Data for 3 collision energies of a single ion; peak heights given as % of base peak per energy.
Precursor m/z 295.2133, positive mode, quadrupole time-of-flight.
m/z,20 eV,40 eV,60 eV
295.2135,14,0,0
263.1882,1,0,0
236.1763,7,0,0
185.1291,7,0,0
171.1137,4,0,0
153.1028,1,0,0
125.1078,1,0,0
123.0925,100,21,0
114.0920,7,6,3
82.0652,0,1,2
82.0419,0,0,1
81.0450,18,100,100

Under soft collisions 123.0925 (C7H11N2+) leads; under hard collisions 81.0450 (C4H5N2+) leads.
Adduct	[M+H]+
Fragments	123.0925 C7H11N2+; 81.0450 C4H5N2+
Formula	C15H26N4O2
Name	2-(methoxymethyl)-N-methyl-1-{[1-(propan-2-yl)-1H-pyrazol-5-yl]methyl}pyrrolidine-2-carboxamide
Smiles	c1(CN2CCCC2(COC)C(=O)NC)ccnn1C(C)C
